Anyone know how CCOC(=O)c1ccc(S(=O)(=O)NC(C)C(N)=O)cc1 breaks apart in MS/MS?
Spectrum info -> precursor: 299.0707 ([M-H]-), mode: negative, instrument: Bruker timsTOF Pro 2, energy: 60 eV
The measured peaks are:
76.0314 17 C6H4-
90.0474 6 C7H6-
91.0429 100
92.0271 21 C6H4O-
118.0299 8
120.0221 29 C7H4O2-
121.0302 2 C7H5O2-
134.0376 2 C8H6O2-
135.0326 24
136.0169 4
137.0243 7
149.0622 19 C9H9O2-
165.0554 9
Collision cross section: 170.9
